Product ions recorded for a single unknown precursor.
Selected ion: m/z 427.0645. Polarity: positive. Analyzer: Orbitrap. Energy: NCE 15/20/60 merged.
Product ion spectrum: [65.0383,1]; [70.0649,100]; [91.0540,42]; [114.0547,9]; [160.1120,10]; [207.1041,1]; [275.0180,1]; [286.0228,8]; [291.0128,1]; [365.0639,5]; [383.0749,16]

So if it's [M+H]+, the molecule itself is 427.0645 - 1.0073 = 426.0572 Da.
Allowing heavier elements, C21H19BrN2O3 fits at -1.6 ppm (RDBE 13).
Identify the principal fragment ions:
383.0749 C20H20BrN2O+, loss of carbon dioxide (CO2)
160.1120 C11H14N+, loss of C10H6BrNO3
114.0547 C5H8NO2+, loss of C16H12BrNO
91.0540 C7H7+, loss of C14H13BrN2O3; benzyl/tropylium
70.0649 C4H8N+, loss of C17H12BrNO3; pyrrolinium (proline/pyrrolidine immonium)
Annotation: c1[nH]c2ccc(Br)cc2c1C(=O)C1CCCN1C(=O)OCc1ccccc1, C21H19BrN2O3
